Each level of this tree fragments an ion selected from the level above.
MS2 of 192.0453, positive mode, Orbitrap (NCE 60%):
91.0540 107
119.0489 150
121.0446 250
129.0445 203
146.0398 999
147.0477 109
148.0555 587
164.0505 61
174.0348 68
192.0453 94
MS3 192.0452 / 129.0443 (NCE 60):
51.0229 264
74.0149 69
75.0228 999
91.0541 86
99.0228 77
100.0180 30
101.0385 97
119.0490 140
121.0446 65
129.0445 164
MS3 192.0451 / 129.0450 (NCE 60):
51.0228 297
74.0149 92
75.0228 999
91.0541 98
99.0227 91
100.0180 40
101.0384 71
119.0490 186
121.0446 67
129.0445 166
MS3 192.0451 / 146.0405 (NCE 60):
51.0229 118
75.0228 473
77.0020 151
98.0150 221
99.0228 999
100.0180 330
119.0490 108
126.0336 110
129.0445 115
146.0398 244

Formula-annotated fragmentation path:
C10H7FNO2+, minus CH2O2 gives C9H5FN+
Ion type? [M+H]+. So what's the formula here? C10H6FNO2. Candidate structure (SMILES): O=C(O)c1cc(F)cc2ccncc12. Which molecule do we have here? 6-fluoroisoquinoline-8-carboxylic acid.
